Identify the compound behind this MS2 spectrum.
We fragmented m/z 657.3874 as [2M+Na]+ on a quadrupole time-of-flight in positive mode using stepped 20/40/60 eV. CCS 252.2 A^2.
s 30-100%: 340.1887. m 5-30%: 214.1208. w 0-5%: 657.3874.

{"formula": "C19H27NO3", "groups": "amide, alcohol, benzene ring, piperidine", "smiles": "O=C(N1CCCC(CO)(c2ccccc2)C1)C1(O)CCCCC1"}
